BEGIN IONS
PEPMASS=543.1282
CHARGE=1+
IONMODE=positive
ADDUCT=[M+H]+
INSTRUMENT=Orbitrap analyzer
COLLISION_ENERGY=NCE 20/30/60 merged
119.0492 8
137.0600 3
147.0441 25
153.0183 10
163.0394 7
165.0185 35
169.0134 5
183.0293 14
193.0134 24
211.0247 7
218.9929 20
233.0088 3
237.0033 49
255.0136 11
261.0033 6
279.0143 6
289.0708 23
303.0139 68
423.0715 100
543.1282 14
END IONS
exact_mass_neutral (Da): 542.1213. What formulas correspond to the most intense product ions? 423.0715 C22H15O9+; 303.0139 C14H7O8+; 165.0185 C8H5O4+. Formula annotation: C30H22O10. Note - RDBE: 20. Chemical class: Phenylpropanoids and polyketides > Flavonoids > Biflavonoids and polyflavonoids. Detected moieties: ketone, phenol, benzene ring. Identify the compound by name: Rhusflavone. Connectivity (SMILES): O=C1CC(c2ccc(O)cc2)Oc2cc(O)c(-c3c(O)cc(O)c4c3OC(c3ccc(O)cc3)CC4=O)c(O)c21. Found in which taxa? Toxicodendron succedaneum, Toxicodendron sylvestre.
